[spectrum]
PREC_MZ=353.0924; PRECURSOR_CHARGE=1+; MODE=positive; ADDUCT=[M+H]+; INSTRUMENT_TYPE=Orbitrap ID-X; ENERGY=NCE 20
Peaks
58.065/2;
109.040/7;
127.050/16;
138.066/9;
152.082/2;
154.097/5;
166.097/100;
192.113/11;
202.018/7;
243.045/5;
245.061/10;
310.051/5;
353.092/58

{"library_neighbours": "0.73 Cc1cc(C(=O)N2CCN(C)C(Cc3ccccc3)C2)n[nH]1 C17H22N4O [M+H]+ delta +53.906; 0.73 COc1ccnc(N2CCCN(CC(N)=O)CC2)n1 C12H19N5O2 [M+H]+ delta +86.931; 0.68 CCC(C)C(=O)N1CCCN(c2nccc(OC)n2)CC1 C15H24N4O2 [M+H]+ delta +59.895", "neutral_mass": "352.0858", "formula": "C16H18Cl2N4O", "fragments": "245.061 C11H15Cl2N2+, 192.113 C10H14N3O+, 166.097 C8H12N3O+", "smiles": "Cc1cc(C(=O)N2CCCN(c3ccc(Cl)c(Cl)c3)CC2)n[nH]1", "name": "1-(3,4-dichlorophenyl)-4-(3-methyl-1H-pyrazole-5-carbonyl)-1,4-diazepane"}
